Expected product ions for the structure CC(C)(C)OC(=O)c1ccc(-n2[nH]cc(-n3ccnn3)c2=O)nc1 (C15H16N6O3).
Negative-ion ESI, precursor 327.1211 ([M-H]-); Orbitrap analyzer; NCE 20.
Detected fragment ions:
mz <- c(170.049, 193.098, 199.062, 214.038, 215.047, 243.052, 244.109, 271.058, 271.119, 299.114, 327.120)
intensity <- c(77, 22, 25, 48, 38, 112, 22, 207, 55, 57, 1000)
ann <- c(NA, NA, NA, NA, NA, NA, "C13H14N3O2-", "C11H7N6O3-", NA, NA, "C15H15N6O3-")
